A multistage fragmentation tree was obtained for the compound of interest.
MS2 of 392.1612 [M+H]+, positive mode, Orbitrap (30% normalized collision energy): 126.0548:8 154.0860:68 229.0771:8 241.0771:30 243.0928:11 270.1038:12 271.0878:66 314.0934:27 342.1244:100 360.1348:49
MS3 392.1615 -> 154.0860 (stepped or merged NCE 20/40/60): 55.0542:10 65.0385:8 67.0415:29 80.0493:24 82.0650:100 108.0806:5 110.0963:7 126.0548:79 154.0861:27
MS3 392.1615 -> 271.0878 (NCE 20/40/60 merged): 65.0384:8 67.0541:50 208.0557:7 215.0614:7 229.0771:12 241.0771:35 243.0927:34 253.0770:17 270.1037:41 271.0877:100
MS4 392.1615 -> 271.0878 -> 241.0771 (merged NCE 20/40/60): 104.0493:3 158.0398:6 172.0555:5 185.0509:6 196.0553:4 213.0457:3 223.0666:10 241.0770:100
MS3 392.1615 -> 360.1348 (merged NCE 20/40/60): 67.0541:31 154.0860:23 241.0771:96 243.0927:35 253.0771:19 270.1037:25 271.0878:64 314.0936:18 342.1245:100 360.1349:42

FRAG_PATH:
C19H23FN3O5+ -(C11H11FN2O3)-> C8H12NO2+
C19H23FN3O5+ -(C4H11NO3)-> C15H12FN2O2+ -(CH2O)-> C14H10FN2O+
C19H23FN3O5+ -(CH4O)-> C18H19FN3O4+
{"formula": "C19H22FN3O5", "name": "METHYL 4-{[1-(ETHOXYCARBONYL)PIPERIDIN-4-YL]AMINO}-6-FLUORO-2-OXO-1,2-DIHYDROQUINOLINE-3-CARBOXYLATE", "smiles": "CCOC(=O)N1CCC(Nc2c(C(=O)OC)c(=O)[nH]c3ccc(F)cc23)CC1"}
